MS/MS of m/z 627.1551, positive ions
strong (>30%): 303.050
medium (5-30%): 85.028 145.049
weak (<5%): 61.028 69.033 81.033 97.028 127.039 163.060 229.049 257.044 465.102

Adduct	[M+H]+
Candidate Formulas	C27H30O17 (-0.8 ppm), C17H36FO21P (+1.2 ppm), C33H19FN8O5 (+2.5 ppm); 568 CHNOPSFCl formulas within 5 ppm
Formula	C27H30O17
Precursor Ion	C27H31O17+
Np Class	Shikimates and Phenylpropanoids; Flavonoids; Flavonols
Smiles	c12c(O)cc(O)cc1oc(-c1ccc(O)c(O)c1)c(OC1OC(COC3OC(CO)C(O)C(O)C3O)C(O)C(O)C1O)c2=O
Name	Quercetin 3-gentiobioside
Instrument	Orbitrap ID-X
Collision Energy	NCE 15/20/60 merged
